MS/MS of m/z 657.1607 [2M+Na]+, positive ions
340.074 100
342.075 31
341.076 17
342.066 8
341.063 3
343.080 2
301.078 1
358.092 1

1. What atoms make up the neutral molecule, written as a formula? C14H20ClNO3S
2. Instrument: Bruker timsTOF Pro 2
3. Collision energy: stepped 20/40/60 eV
4. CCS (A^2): 259.0
